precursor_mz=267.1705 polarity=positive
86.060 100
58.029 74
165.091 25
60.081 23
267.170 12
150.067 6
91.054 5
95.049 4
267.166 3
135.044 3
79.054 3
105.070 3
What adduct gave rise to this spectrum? [M+H]+. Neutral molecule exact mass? 266.1630. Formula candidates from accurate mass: C14H22N2O3 (+0.7 ppm), C11H23FN2O4 (-3.6 ppm), C9H23ClN6O (+3.9 ppm); 6 CHNOPSFCl formulas within 5 ppm. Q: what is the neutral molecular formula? C14H22N2O3. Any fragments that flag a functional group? 91.054 = benzyl/tropylium. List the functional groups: methoxy; urea; benzene ring. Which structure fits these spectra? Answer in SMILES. CN(CC)C(=O)NCCc1ccc(OC)c(OC)c1. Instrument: Orbitrap ID-X, MSn scans merged into one pseudo-MS2. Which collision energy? NCE 20/30/40/60 merged.
